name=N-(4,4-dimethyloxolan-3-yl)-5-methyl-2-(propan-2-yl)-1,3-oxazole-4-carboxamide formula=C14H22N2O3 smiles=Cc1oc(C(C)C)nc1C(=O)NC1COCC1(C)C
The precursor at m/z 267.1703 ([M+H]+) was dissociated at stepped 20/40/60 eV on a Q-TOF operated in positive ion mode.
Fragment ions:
          mz      rel_int   Annotation
      68.014            2      C3H2NO+
      82.066           11       C5H8N+
      99.081            3      C6H11O+
     110.024            5     C5H4NO2+
     110.061            4      C6H8NO+
     124.076            5     C7H10NO+
     151.087            8    C8H11N2O+
     152.071           53    C8H10NO2+
     169.098            4   C8H13N2O2+
     170.082            2
     211.108            2  C10H15N2O3+
     267.171          100  C14H23N2O3+
